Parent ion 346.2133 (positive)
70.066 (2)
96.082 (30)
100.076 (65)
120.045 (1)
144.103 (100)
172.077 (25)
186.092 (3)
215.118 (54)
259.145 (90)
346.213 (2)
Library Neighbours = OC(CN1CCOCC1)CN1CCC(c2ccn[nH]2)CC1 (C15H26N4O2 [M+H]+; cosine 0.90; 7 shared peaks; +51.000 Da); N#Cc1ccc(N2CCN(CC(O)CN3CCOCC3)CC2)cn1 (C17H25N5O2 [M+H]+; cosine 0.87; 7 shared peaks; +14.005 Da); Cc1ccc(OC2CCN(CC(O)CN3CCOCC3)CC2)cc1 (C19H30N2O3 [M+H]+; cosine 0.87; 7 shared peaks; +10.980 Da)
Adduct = [M+H]+
Candidate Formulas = C19H27N3O3 (+2.3 ppm), C14H28ClN7O (+4.7 ppm), C17H26F3N3O (+9.3 ppm); 26 CHNOPSFCl formulas within 10 ppm
Formula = C19H27N3O3
Neutral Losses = C4H9NO (morpholine) to 259.145
Name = 1-[4-(1,3-benzoxazol-2-yl)piperidin-1-yl]-3-(morpholin-4-yl)propan-2-ol
Smiles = OC(CN1CCOCC1)CN1CCC(c2nc3ccccc3o2)CC1
Instrument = Bruker timsTOF Pro 2
Collision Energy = 40 eV
Ccs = 186.0
